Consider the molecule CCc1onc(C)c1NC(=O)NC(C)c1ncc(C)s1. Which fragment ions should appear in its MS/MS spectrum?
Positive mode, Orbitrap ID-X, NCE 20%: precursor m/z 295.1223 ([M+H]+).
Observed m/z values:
```text
126.037,100.0 C6H8NS+
143.064,34.0 C6H11N2S+
153.066,4.1 C7H9N2O2+
169.043,8.6 C7H9N2OS+
```
